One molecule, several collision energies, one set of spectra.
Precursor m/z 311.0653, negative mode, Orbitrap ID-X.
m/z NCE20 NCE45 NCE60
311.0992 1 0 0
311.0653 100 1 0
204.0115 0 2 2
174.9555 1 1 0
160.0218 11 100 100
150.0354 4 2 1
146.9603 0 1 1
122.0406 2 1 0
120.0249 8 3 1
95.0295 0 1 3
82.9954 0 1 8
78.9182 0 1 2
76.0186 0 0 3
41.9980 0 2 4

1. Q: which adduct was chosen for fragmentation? [M-H]-
2. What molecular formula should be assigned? C17H13FN2OS
3. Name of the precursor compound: N-[(4-FLUOROPHENYL)METHYL]-6-(THIOPHEN-3-YL)PYRIDINE-3-CARBOXAMIDE
4. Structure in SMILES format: O=C(NCc1ccc(F)cc1)c1ccc(-c2ccsc2)nc1
